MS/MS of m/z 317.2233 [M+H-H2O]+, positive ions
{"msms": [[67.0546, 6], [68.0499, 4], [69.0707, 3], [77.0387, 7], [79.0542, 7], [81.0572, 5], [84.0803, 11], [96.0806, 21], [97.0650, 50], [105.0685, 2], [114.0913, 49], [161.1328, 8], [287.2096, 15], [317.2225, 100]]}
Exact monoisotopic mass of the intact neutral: 334.2256
Which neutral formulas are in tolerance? C19H30N2O3 (+2.8 ppm), C14H31ClN6O (+5.4 ppm), C14H28F2N6O (-8.0 ppm), C24H30O (-9.2 ppm); 15 CHNOPSFCl formulas within 10 ppm
Elemental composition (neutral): C19H30N2O3
In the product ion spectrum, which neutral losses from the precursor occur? CH2O (formaldehyde) to 287.2096
What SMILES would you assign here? CC(C)(C)c1ccc(CCNC(=O)NCC2(O)CCOCC2)cc1
Which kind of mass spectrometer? Bruker timsTOF Pro 2
Energy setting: 20/40/60 eV combined
Collision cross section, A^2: 177.7
